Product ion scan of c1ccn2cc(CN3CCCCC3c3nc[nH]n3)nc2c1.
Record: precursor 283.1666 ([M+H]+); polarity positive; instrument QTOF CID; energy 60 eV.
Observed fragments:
78.0339[303]  105.0450[999]  131.0611[910]
CCS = 164.8
